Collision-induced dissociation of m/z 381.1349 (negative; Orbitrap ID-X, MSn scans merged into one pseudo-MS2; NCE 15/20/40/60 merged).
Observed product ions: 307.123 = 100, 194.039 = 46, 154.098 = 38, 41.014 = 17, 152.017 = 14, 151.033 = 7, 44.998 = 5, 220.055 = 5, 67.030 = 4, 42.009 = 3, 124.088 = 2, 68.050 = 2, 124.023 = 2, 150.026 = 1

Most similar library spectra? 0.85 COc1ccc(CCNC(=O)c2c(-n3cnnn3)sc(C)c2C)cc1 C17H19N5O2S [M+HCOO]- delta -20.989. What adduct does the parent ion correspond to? [M+HCOO]-. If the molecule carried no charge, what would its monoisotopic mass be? 336.1368. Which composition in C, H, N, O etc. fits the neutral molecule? C14H20N6O2S. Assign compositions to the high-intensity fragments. 152.017 C7H6NOS-; 67.030 C3H3N2-. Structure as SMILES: Cc1sc(-n2cnnn2)c(C(=O)NCCN2CCOCC2)c1C.
